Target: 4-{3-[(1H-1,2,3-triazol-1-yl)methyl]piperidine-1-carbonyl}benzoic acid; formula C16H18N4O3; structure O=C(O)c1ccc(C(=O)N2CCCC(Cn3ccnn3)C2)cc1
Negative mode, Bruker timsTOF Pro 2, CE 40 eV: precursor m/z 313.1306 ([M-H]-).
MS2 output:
Ion m/z  Abund
77.0404  0.25
108.0818  0.48
119.0496  0.75
120.0450  0.16
144.0458  1.00
146.0608  0.26
163.0881  0.18
188.1073  0.37
